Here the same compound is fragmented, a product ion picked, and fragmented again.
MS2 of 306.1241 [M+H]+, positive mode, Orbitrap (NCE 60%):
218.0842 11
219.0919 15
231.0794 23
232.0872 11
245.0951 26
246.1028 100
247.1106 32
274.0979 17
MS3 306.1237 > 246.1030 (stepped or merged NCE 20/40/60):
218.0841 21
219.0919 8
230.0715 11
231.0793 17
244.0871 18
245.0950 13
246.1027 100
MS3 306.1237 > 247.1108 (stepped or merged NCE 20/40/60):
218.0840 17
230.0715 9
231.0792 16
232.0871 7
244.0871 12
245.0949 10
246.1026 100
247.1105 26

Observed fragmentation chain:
C18H16N3O2+ -(C2H4O2)-> C16H12N3+
FORMULA: C18H15N3O2
NAME: methyl 9-methyl-2-phenyl-9H-imidazo[1,2-a]benzimidazole-3-carboxylate
SMILES: COC(=O)c1c(-c2ccccc2)nc2n(C)c3ccccc3n12
